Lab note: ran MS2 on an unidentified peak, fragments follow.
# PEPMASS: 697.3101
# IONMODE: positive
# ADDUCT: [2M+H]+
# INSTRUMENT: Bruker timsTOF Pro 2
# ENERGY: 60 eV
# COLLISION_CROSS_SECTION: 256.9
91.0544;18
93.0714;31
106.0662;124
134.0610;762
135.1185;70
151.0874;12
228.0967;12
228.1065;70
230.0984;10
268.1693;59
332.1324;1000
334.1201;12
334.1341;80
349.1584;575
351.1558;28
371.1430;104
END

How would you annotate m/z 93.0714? C7H9+
Empirical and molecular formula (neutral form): C18H24N2O3S
What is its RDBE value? 8
Please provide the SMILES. C1CC23CS(=O)(=O)N(Cc4ccc(C(N)=O)cc4)C2CC1C3(C)C
Putative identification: 4-{[(1S,5R,7R)-10,10-dimethyl-3,3-dioxo-3lambda6-thia-4-azatricyclo[5.2.1.0,1,5]decan-4-yl]methyl}benzamide
